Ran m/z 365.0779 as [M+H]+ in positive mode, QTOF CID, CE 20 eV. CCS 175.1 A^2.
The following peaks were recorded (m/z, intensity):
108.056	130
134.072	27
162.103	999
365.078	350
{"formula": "C16H18BrFN4", "precursor_ion": "C16H19BrFN4+", "fragments": "162.103 C9H12N3+, 108.056 C5H6N3+", "smiles": "Fc1ccc(Br)cc1CNC1CCN(c2ncccn2)CC1"}
